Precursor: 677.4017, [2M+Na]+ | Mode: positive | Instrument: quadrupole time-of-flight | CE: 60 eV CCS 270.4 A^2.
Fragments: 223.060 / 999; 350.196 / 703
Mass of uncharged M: 327.2059
Formula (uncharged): C18H25N5O
Please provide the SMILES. n1ccc(NC(=O)N2CCC(CC(C)C)C2)n1Cc1ccccn1
